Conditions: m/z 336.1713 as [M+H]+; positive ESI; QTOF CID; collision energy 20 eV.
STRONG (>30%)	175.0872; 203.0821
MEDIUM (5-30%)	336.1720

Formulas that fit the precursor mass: C14H27Cl2N5 (-1.0 ppm), C20H21N3O2 (+1.9 ppm), C18H26NO3P (-3.0 ppm), C10H22FN9OS (-3.5 ppm), C19H26ClNO2 (-3.5 ppm); 36 CHNOPSFCl formulas within 10 ppm. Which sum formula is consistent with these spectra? C20H21N3O2. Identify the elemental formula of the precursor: C20H22N3O2+. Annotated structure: CCn1c(=O)n(CC(=O)Nc2ccc3c(c2)CCC3)c2ccccc21.
